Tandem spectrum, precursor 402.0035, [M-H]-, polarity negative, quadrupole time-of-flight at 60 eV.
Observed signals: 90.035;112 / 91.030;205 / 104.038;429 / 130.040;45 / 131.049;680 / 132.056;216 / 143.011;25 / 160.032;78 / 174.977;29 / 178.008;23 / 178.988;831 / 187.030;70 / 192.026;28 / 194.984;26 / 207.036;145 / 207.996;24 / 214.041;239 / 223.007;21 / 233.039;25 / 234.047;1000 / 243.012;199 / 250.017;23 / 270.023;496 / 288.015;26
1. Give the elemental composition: C14H9ClF3N5O2S
2. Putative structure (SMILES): O=S(=O)(Nc1cccc(-n2cnnn2)c1)c1ccc(Cl)cc1C(F)(F)F
3. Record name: 4-chloro-N-[3-(1H-1,2,3,4-tetrazol-1-yl)phenyl]-2-(trifluoromethyl)benzene-1-sulfonamide
